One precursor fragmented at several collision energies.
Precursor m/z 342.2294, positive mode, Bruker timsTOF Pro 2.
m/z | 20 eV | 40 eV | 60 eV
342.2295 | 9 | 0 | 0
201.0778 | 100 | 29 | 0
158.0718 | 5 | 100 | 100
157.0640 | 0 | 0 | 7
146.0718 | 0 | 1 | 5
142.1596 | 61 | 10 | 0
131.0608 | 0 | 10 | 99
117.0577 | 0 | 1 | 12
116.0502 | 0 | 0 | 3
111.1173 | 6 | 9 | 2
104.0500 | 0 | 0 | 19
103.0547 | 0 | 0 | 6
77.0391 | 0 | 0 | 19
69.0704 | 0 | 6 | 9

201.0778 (C10H9N4O+) is most intense at low collision energy but is overtaken by 158.0718 (C9H8N3+) at high collision energy.
{"adduct": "[M+H]+", "fragments": "201.0778 C10H9N4O+, 158.0718 C9H8N3+, 142.1596 C9H20N+, 77.0391 C6H5+", "formula": "C19H27N5O", "smiles": "CN(C(=O)NCc1ncnn1-c1ccccc1)C1CCC(C)(C)CC1"}
